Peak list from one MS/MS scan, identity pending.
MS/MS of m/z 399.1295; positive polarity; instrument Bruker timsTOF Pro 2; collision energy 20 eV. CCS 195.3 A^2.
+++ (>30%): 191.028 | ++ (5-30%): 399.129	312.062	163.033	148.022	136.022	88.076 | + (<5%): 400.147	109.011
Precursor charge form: [M+H]+. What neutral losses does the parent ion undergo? C4H9NO (morpholine) to 312.062. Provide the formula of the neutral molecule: C20H19FN4O2S. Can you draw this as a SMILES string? N#Cc1nc(-c2ccc(F)cc2)oc1NCC(c1cccs1)N1CCOCC1.
